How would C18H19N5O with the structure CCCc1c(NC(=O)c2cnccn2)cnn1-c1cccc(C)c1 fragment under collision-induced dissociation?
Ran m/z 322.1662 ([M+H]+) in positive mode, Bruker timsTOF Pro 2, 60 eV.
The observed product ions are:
 ProductMz  Intensity assignment
   91.0551       1.00      C7H7+
  118.0657       0.29
  130.0659       0.28
   79.0302       0.27    C4H3N2+
  183.0928       0.25  C12H11N2+
  145.0783       0.23
  169.0770       0.23   C11H9N2+
  159.0929       0.22  C10H11N2+
  184.0896       0.20  C11H10N3+
  213.0905       0.19 C12H11N3O+
Ion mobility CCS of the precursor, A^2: 180.7
